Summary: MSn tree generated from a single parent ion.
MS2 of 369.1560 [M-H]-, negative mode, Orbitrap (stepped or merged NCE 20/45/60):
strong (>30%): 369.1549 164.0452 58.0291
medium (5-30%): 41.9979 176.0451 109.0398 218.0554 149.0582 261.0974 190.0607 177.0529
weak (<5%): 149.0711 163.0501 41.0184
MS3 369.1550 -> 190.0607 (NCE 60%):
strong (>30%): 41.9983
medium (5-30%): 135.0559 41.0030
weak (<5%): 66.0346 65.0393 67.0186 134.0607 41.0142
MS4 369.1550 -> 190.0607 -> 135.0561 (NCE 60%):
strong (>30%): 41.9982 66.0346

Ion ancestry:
C19H21N4O4- -(C10H13NO2)-> C9H8N3O2- -(C2HNO)-> C7H7N2O-
1. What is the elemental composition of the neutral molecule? C19H22N4O4
2. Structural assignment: Cc1[nH]c2cc(=O)[nH]n2c(=O)c1CCC(=O)NC(CO)Cc1ccccc1
